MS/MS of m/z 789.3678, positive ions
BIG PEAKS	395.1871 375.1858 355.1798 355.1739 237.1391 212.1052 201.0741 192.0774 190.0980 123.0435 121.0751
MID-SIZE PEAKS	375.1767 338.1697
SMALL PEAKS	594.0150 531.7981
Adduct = [2M+H]+
Neutral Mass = 394.1816
Formula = C19H24F2N4O3
Fragments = 190.0980 C10H12N3O+; 121.0751 C7H9N2+
Rdbe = 9
Smiles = N(C)(Cc1ccc(OC(F)F)c(OCC)c1)C(=O)NC1CCc2[nH]ncc2C1
Name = 1-{[4-(difluoromethoxy)-3-ethoxyphenyl]methyl}-1-methyl-3-(4,5,6,7-tetrahydro-1H-indazol-5-yl)urea
Instrument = Bruker timsTOF Pro 2
Collision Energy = 60 eV
Ccs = 260.3
